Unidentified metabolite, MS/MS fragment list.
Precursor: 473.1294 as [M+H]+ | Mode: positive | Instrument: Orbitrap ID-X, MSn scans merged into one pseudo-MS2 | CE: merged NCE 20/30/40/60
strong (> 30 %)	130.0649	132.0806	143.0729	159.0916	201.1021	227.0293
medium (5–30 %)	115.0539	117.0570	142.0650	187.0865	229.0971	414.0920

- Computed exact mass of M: 472.1222
- Ion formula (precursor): C22H19F6N2O3+
- Key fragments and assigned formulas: 201.1021 C12H13N2O+; 159.0916 C10H11N2+; 143.0729 C10H9N+
- Is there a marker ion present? 159.0916 = tryptophan immonium; 130.0649 = indolylmethyl (quinolinium)
- Formula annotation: C22H18F6N2O3
- Double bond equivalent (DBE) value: 12
- Proposed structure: CC(=O)NC(Cc1c[nH]c2ccccc12)C(=O)OCc1cc(C(F)(F)F)cc(C(F)(F)F)c1
